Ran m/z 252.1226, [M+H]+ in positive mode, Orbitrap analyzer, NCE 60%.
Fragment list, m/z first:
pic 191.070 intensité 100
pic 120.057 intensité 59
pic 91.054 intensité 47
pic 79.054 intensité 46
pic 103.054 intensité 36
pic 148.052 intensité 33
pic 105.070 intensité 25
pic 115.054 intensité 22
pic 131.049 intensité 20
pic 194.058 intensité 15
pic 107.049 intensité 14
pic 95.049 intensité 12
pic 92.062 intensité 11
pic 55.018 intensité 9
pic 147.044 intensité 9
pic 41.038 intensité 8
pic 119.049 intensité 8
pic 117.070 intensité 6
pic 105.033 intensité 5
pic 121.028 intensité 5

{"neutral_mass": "251.1158", "precursor_ion": "C13H18NO4+", "diagnostic_ions": "107.049 = hydroxybenzyl; 91.054 = benzyl/tropylium", "formula": "C13H17NO4", "rdbe": "6", "groups": "amide; phenol; alcohol; methoxy; benzene ring", "name": "Alibendol", "smiles": "C=CCc1cc(OC)c(O)c(C(=O)NCCO)c1"}
